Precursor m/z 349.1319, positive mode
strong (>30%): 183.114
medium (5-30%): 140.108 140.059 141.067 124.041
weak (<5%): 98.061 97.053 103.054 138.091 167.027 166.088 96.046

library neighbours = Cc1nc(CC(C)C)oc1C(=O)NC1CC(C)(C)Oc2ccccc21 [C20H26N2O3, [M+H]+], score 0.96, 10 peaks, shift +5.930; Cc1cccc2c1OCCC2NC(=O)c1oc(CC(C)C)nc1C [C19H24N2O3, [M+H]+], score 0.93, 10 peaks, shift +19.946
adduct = [M+H]+
neutral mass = 348.1241
formula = C18H21ClN2O3
smiles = Cc1nc(CC(C)C)oc1C(=O)NC1CCOc2c(Cl)cccc21
instrument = Bruker timsTOF Pro 2
collision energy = 40 eV
ccs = 191.5
